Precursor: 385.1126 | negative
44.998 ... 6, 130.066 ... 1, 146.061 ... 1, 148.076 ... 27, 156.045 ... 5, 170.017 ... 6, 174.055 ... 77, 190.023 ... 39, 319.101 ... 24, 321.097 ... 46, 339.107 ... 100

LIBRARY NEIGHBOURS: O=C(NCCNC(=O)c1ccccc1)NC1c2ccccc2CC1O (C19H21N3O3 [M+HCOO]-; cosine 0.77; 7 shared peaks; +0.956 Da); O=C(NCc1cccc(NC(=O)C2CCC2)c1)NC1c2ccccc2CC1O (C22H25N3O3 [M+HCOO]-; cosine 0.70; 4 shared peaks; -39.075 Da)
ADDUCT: [M+HCOO]-
CANDIDATE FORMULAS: C15H15F3N4O2 (-0.9 ppm), C14H19F3O6 (+3.0 ppm), C18H17FN4S (-4.1 ppm), C19H23Cl2F (-5.0 ppm); 39 CHNOPSFCl formulas within 5 ppm
FORMULA: C15H15F3N4O2
PRECURSOR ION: C16H16F3N4O4-
GROUPS: alcohol; urea; benzene ring; pyrazole; trifluoromethyl
SMILES: O=C(Nc1cnn(CC(F)(F)F)c1)NC1c2ccccc2CC1O
INSTRUMENT: Orbitrap ID-X
COLLISION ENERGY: NCE 20%
